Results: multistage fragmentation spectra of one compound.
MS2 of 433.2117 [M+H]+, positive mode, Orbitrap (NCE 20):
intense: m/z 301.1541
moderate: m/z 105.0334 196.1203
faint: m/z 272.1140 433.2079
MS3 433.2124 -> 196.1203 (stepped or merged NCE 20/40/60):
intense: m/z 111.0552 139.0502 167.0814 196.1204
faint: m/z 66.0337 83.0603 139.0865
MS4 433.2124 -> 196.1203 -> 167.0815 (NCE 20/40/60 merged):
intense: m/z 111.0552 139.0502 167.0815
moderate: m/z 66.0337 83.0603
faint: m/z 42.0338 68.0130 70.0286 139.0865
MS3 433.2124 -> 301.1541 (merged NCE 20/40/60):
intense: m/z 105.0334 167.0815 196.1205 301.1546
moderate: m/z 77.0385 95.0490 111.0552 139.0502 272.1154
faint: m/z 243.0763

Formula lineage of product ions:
C26H29N2O4+ -(C16H13O2)-> C10H16N2O2+ -(C2H5)-> C8H11N2O2+
C26H29N2O4+ -(C9H8O)-> C17H21N2O3+
Formula: C26H28N2O4
Smiles: CCOc1cc(NC(=O)c2ccccc2)c(OCC)cc1NC(=O)CCc1ccccc1
